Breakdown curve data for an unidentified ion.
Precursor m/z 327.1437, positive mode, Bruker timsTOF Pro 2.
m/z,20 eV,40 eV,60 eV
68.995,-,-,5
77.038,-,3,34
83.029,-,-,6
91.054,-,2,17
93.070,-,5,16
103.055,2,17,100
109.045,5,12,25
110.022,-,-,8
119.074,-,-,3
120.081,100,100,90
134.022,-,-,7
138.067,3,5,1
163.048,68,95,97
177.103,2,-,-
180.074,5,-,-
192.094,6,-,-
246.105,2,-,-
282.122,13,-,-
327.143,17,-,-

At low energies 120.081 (C8H10N+) dominates the spectrum; 103.055 (C8H7+) does so at high energies.
Q: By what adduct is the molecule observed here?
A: [M+H]+
Q: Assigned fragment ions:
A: 282.122 C14H15F3N3+; 163.048 C6H6F3N2+; 120.081 C8H10N+; 103.055 C8H7+; 93.070 C7H9+; 91.054 C7H7+; 77.038 C6H5+
Q: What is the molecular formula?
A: C15H17F3N4O
Q: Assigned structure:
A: Cn1cc(CNC(=O)C(N)Cc2ccccc2)c(C(F)(F)F)n1
